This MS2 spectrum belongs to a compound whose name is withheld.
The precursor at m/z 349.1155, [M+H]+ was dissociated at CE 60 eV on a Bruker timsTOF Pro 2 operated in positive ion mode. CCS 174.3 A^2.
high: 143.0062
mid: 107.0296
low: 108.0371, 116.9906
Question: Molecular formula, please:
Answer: C15H22ClFN2O2S
Question: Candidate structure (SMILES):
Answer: CCN(C1CCN(Cc2cc(F)ccc2Cl)CC1)S(C)(=O)=O
Question: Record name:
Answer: N-{1-[(2-chloro-5-fluorophenyl)methyl]piperidin-4-yl}-N-ethylmethanesulfonamide
